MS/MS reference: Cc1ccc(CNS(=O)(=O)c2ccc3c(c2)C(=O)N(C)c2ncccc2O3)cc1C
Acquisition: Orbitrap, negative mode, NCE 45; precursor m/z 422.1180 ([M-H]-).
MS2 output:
63.9619 Th, 297 <O2S->; 64.9697 Th, 999 <HO2S->; 147.0556 Th, 583; 225.0660 Th, 783 <C13H9N2O2->; 239.0690 Th, 199; 289.0281 Th, 222 <C13H9N2O4S->; 304.0387 Th, 128 <C13H10N3O4S->; 422.1174 Th, 246 <C22H20N3O4S->
